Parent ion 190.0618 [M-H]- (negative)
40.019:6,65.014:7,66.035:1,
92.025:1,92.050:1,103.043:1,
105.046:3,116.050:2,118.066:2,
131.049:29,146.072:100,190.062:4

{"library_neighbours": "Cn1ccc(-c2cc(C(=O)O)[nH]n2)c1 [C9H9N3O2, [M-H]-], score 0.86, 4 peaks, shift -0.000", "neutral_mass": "191.0695", "candidate_formulas": "C9H9N3O2 (-2.1 ppm)", "formula": "C9H9N3O2", "fragments": "146.072 C8H8N3-; 131.049 C7H5N3-; 65.014 C3HN2-", "name": "3-(1-methyl-1H-pyrrol-2-yl)-1H-pyrazole-5-carboxylic acid", "smiles": "Cn1cccc1-c1cc(C(=O)O)[nH]n1", "instrument": "Orbitrap ID-X, MSn scans merged into one pseudo-MS2", "collision_energy": "NCE 15/20/40/60 merged"}
